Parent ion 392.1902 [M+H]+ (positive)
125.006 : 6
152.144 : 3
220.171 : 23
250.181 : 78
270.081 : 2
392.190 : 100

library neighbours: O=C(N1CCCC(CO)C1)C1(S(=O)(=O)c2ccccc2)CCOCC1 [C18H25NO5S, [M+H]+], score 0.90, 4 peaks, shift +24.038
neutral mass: 391.1817
candidate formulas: C21H29NO4S (+3.1 ppm), C13H25F4N5O4 (-3.4 ppm), C15H29ClF3N3O3 (-5.2 ppm), C17H25N7O2S (+9.9 ppm); 81 CHNOPSFCl formulas within 10 ppm
formula: C21H29NO4S
rdbe: 8
smiles: C1CCN(C(=O)C2(S(=O)(=O)c3ccccc3)CCOCC2)CC12CCCC2
name: 7-[4-(benzenesulfonyl)oxane-4-carbonyl]-7-azaspiro[4.5]decane
instrument: Bruker timsTOF Pro 2
collision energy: 20 eV
ccs: 187.0
